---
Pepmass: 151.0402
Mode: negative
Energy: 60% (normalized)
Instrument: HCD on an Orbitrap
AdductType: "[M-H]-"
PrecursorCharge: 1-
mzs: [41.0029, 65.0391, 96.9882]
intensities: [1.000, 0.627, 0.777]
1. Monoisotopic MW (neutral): 152.0473
2. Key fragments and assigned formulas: 41.0029 C2HO-
3. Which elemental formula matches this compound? C8H8O3
4. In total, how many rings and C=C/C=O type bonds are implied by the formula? 5
5. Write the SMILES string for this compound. O=C(O)C(O)c1ccccc1
6. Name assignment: mandelic acid
7. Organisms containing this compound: Pisolithus tinctorius, Pisolithus arhizus, Prunus zippeliana, Prunus persica, among others
